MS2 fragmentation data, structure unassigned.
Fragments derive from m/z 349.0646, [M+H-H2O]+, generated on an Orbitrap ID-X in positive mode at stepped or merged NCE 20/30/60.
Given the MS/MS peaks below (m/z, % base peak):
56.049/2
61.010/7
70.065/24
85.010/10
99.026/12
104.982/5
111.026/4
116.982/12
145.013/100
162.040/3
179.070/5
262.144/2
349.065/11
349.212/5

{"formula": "C14H17F3N2O2S2", "smiles": "C(=O)(NCC1(O)CSCCSC1)Nc1ccc(C(F)(F)F)cc1"}
